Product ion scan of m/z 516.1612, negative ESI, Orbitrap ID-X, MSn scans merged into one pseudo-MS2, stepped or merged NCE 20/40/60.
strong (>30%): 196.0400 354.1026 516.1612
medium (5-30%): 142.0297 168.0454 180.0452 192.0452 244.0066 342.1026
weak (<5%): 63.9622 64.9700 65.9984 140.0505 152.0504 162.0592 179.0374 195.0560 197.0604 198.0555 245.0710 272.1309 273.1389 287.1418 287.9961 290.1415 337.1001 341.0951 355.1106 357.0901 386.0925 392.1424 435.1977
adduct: [M-H]-
formula: C25H31N3O5S2
smiles: O=S(=O)(NC1CCCCC1)c1ccc2c(c1)C(=NO)c1cc(S(=O)(=O)NC3CCCCC3)ccc1-2
name: FIN56
